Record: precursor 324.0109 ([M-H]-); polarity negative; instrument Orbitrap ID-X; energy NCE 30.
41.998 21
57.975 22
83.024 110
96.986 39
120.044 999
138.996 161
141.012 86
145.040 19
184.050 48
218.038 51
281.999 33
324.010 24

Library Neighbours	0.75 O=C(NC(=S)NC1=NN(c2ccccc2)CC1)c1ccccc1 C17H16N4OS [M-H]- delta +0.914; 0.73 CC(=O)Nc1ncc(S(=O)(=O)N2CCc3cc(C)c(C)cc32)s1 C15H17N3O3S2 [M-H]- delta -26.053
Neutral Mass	325.0191
Candidate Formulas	C7H11F3NO8P (+2.3 ppm), C18H6F3NS (+2.7 ppm), C12H11N3O4S2 (-2.8 ppm); 42 CHNOPSFCl formulas within 5 ppm
Formula	C12H11N3O4S2
Fragments	141.012 C5H5N2OS-; 138.996 C5H3N2OS-; 120.044 C7H6NO-
Smiles	c1cccc(C(=O)NS(=O)(=O)c2cnc(NC(C)=O)s2)c1
